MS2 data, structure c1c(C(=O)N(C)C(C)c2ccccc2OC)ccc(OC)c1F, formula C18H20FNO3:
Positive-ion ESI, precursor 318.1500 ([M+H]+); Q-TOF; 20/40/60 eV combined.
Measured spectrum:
+++ >30%: 135.081, 105.071
++ 5-30%: 184.077 [C9H11FNO2+], 153.035 [C8H6FO2+], 120.057 [C8H8O+], 103.055, 79.054 [C6H7+], 77.039 [C6H5+]
